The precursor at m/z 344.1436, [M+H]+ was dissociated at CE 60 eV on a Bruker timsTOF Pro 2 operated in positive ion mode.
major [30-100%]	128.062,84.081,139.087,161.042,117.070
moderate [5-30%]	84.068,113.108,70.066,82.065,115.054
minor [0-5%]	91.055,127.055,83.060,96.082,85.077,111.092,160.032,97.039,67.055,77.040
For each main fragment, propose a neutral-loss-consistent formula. 161.042 C10H9S+; 139.087 C7H11N2O+; 113.108 C6H13N2+; 84.081 C5H10N+; 84.068 C4H8N2+; 83.060 C4H7N2+; 82.065 C5H8N+; 70.066 C4H8N+
Peak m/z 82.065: C5H8N+
What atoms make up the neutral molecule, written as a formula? C18H21N3O2S
Canonical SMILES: c12ccccc1scc2CCNC(=O)N1CCN(C2CC2)C(=O)C1
